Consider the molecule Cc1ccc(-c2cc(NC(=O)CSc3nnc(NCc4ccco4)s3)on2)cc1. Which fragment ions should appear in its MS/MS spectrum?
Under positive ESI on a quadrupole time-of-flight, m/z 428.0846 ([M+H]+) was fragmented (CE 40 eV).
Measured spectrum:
81.034,"100"
91.055,"5"
130.066,"16"
132.082,"3"
157.077,"3"
158.061,"61"
175.088,"21"
215.082,"3"
254.007,"20"
